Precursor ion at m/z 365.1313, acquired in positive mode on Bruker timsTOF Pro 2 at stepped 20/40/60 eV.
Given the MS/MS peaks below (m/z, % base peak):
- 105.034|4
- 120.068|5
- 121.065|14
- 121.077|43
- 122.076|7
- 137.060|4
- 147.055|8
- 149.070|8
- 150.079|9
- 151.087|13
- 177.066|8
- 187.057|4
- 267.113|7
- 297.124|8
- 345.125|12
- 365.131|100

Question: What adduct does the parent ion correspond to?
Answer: [M+H]+
Question: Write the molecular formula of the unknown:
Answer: C18H18F2N2O4
Question: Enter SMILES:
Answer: COc1ccc(CC(=O)Nc2cnc3c(c2)COCC3)cc1OC(F)F
